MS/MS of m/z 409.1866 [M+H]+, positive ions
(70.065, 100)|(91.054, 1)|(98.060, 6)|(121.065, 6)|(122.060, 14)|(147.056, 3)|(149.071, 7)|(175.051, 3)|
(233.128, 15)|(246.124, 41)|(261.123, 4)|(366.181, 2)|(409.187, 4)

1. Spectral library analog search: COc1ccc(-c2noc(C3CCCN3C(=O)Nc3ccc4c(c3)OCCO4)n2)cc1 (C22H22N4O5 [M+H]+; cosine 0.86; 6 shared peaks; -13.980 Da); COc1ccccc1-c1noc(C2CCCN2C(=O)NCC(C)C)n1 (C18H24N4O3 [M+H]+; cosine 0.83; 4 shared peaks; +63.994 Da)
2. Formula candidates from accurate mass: C12H22F2N10O4 (-0.1 ppm), C22H24N4O4 (-1.1 ppm), C15H29F4N2O4P (-1.9 ppm); 62 CHNOPSFCl formulas within 5 ppm
3. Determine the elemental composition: C22H24N4O4
4. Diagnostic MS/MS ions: 70.065 = pyrrolinium (proline/pyrrolidine immonium)
5. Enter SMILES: O(C)c1cccc(CNC(=O)N2CCCC2c2nc(-c3ccc(OC)cc3)no2)c1
6. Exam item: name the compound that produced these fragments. 2-[3-(4-METHOXYPHENYL)-1,2,4-OXADIAZOL-5-YL]-N-[(3-METHOXYPHENYL)METHYL]PYRROLIDINE-1-CARBOXAMIDE
7. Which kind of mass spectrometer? Orbitrap ID-X, MSn scans merged into one pseudo-MS2
8. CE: stepped or merged NCE 15/20/40/60
